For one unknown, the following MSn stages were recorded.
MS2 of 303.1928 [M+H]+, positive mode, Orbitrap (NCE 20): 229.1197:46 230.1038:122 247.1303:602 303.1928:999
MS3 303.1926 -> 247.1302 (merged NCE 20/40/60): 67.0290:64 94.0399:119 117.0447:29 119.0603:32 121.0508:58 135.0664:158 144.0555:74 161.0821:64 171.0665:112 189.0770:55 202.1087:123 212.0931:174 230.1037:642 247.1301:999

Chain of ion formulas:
C15H23N6O+ -(C4H8)-> C11H15N6O+
MolecularFormula:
C15H22N6O
Report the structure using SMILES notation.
n1nc(C)n2ccnc(N3CCC(C(=O)NC(C)(C)C)C3)c12
